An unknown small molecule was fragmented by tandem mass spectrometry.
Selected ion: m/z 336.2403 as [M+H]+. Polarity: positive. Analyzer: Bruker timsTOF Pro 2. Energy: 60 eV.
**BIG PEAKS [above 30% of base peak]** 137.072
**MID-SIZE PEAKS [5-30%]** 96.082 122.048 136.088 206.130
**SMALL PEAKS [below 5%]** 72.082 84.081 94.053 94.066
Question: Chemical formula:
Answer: C17H29N5O2
Question: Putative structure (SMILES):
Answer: CCCNC(=O)CN1CCC(NC(=O)c2cc(C(C)C)[nH]n2)CC1
Question: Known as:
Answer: 5-(propan-2-yl)-N-{1-[(propylcarbamoyl)methyl]piperidin-4-yl}-1H-pyrazole-3-carboxamide
